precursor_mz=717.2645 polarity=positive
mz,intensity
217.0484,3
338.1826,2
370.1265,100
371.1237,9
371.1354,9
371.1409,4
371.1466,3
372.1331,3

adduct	[2M+Na]+
formula	C19H17N5O2
rdbe	14
groups	amide; benzene ring; indole; pyrazole
smiles	CNC(=O)Cn1ccc2ccc(NC(=O)c3cccc4[nH]ncc34)cc21
name	N-{1-[(methylcarbamoyl)methyl]-1H-indol-6-yl}-1H-indazole-4-carboxamide
instrument	Bruker timsTOF Pro 2
collision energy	40 eV
ccs	249.2
